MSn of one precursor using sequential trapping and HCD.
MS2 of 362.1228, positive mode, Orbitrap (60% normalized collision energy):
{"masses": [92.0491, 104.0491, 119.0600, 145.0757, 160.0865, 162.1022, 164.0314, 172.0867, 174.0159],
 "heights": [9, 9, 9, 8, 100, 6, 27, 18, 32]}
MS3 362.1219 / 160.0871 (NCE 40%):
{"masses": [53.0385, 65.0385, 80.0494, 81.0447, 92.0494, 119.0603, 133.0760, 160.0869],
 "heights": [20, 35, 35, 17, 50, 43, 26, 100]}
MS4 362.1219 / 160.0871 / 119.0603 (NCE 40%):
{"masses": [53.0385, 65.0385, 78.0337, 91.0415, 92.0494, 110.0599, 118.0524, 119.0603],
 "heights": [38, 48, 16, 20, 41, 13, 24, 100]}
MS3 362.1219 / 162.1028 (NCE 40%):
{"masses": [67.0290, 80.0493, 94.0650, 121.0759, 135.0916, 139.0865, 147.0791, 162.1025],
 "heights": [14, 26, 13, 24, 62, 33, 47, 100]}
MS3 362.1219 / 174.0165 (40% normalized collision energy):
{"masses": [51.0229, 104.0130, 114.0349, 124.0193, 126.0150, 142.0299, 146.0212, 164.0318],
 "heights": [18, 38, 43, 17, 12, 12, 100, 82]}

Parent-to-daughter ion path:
C17H15F3N5O+, minus C8H5F3N2O gives C9H10N3+, minus C2H3N gives C7H7N2+
C17H15F3N5O+, minus C8H3F3N2O gives C9H12N3+
C17H15F3N5O+, minus C10H12N4 gives C7H3F3NO+
1. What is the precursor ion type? [M+H]+
2. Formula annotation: C17H14F3N5O
3. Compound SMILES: Cc1cc2ncc3c(n2n1)CCN(C(=O)c1ccc(C(F)(F)F)nc1)C3
